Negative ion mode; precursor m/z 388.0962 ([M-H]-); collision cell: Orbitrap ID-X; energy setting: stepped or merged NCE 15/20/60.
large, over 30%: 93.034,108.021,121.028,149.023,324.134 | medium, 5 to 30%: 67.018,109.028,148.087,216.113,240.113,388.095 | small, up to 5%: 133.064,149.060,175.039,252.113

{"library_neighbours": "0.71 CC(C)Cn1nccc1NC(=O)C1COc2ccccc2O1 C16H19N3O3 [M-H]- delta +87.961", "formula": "C18H19N3O5S", "precursor_ion": "C18H18N3O5S-", "groups": "amide; aniline nitrogen; sulfonamide; benzene ring", "smiles": "N1(C)c2ccc(NC(=O)C3Oc4ccccc4OC3C)cc2N(C)S1(=O)=O"}
